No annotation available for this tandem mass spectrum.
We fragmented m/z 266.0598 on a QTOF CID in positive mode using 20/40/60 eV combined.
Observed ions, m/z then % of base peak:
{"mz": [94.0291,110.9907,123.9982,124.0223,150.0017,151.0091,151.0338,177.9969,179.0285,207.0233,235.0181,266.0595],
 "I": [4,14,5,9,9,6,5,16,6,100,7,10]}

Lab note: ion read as [M+H]+, so M = 266.0598 - 1.0073 = 265.0525 Da.
Within 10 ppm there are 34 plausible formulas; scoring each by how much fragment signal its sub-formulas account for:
C11H11N3O3S +1.6 ppm, 100%
C8H12FN3O4S -2.8 ppm, 83%
C6H12ClN7OS +4.8 ppm, 97%
Coverage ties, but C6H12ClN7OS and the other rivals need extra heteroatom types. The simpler C11H11N3O3S is right (+1.6 ppm; RDBE 8).
Formulas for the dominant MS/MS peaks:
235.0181 C10H7N2O3S+, loss of methylamine (CH5N)
207.0233 C9H7N2O2S+, loss of C2H5NO
177.9969 C8H4NO2S+, loss of C3H8N2O
150.0017 C7H4NOS+, loss of C4H8N2O2
124.0223 C6H6NS+, loss of C5H6N2O3
Substructure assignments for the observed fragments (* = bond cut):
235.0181 *C(=O)CNC(=O)c1cnc(-c2ccco2)s1
207.0233 *CNC(=O)c1cnc(-c2ccco2)s1
177.9969 *C(=O)c1cnc(-c2ccco2)s1
150.0017 *c1cnc(-c2ccco2)s1
Compound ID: 2-{[2-(furan-2-yl)-1,3-thiazol-5-yl]formamido}-N-methylacetamide; molecular formula C11H11N3O3S; SMILES c1(-c2ncc(C(=O)NCC(=O)NC)s2)ccco1
